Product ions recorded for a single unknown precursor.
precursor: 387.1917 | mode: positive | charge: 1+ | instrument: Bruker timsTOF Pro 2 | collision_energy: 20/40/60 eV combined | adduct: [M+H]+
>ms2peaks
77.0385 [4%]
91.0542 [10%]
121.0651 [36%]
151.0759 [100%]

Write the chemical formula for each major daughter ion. 151.0759 C9H11O2+; 121.0651 C8H9O+; 91.0542 C7H7+
Formula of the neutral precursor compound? C21H26N2O5
Identify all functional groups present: amide, methoxy, tertiary amine, benzene ring
Deduced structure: COc1ccc(CN(C)C(C)C(=O)Nc2ccc3c(c2)OCCO3)c(OC)c1
Name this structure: N-(2,3-dihydro-1,4-benzodioxin-6-yl)-2-{[(2,4-dimethoxyphenyl)methyl](methyl)amino}propanamide
